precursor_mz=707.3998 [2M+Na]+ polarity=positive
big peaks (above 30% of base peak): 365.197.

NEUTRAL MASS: 342.2056
FORMULA: C19H26N4O2
PRECURSOR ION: C38H52N8NaO4+
INSTRUMENT: Bruker timsTOF Pro 2
COLLISION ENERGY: 60 eV
CCS: 262.8
